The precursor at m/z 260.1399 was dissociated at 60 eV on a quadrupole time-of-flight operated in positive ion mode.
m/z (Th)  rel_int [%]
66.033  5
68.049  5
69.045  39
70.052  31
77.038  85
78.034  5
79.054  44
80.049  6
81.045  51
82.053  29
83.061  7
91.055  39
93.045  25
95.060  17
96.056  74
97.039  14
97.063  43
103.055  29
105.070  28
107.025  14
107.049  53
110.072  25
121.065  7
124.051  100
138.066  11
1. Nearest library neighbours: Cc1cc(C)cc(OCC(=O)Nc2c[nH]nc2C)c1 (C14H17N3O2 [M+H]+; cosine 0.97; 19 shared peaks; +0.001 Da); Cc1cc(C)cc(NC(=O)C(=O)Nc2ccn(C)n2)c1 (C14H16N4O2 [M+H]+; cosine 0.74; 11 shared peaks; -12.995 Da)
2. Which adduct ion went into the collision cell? [M+H]+
3. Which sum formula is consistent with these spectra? C14H17N3O2
4. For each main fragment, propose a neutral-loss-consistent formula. 124.051 C5H6N3O+, 107.049 C7H7O+, 96.056 C4H6N3+, 81.045 C4H5N2+, 77.038 C6H5+
5. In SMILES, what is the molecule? c1cc(OCC(=O)Nc2c[nH]nc2C)cc(C)c1C
